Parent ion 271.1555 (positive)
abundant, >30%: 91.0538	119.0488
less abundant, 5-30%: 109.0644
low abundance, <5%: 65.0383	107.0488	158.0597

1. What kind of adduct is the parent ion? [M+H]+
2. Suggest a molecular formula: C15H18N4O
3. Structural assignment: Cc1nc(C2CCN(C(=O)c3ccccc3C)C2)n[nH]1
4. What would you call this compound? 5-methyl-3-[1-(2-methylbenzoyl)pyrrolidin-3-yl]-1H-1,2,4-triazole
5. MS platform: Orbitrap ID-X
6. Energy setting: NCE 60
